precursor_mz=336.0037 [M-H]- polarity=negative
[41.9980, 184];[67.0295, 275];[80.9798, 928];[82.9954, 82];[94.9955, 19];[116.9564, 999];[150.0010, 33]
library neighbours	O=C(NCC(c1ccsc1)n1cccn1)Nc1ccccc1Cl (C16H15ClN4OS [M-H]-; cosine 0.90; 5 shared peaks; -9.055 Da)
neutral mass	337.0110
candidate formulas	C14H12ClN3OS2 (-0.2 ppm), C11H13ClNO7P (-2.5 ppm), C22H5ClFN (+4.5 ppm); 51 CHNOPSFCl formulas within 5 ppm
formula	C14H12ClN3OS2
precursor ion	C14H11ClN3OS2-
diagnostic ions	41.9980 = cyanate
groups	amide; thiophene; pyrazole; aryl chloride
smiles	O=C(NCC(c1cccs1)n1cccn1)c1ccc(Cl)s1
instrument	Orbitrap ID-X
collision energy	NCE 60
